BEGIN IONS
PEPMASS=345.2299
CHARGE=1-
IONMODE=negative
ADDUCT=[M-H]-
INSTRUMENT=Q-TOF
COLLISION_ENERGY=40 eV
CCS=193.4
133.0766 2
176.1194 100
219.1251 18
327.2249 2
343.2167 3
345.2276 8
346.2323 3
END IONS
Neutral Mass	346.2369
Precursor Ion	C19H29N4O2-
Formula	C19H30N4O2
Smiles	CN1CCN(c2cc(C(=O)NCCC3CCCCC3O)ccn2)CC1
